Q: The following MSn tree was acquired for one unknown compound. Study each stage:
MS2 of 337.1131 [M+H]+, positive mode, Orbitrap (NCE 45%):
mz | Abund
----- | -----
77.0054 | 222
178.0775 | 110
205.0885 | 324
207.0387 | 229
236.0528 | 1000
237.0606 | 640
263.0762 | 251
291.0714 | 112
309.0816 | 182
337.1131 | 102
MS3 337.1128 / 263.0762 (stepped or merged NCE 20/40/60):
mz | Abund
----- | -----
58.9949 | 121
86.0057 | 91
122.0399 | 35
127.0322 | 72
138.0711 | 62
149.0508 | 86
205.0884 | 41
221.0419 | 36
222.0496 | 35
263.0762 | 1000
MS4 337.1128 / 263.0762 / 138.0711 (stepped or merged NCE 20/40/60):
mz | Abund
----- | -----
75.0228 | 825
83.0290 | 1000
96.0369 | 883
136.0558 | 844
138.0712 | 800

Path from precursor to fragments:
C15H18FN4O2S+, minus C3H6O2 gives C12H12FN4S+, minus C4H3N3S gives C8H9FN+
Question: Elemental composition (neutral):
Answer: C15H17FN4O2S
Question: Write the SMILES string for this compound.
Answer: CCOC(=O)C(C)Sc1nnc2n1CCN2c1ccc(F)cc1
